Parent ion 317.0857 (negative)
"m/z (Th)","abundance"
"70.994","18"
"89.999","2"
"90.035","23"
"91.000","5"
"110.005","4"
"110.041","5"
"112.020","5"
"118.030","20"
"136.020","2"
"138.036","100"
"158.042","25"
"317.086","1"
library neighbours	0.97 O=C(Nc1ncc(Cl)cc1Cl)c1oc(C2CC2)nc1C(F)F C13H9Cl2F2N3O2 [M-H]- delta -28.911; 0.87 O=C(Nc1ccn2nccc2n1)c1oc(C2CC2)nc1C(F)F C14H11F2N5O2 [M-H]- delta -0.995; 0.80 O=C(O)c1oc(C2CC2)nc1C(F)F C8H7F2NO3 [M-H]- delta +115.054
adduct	[M-H]-
formula	C15H12F2N4O2
fragments	158.042 C7H6F2NO-, 138.036 C7H5FNO-, 118.030 C7H4NO-, 112.020 C5H3FNO-, 90.035 C6H4N-
smiles	O=C(Nc1cccc2nccn12)c1oc(C2CC2)nc1C(F)F
instrument	Bruker timsTOF Pro 2
collision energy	40 eV
ccs	172.9
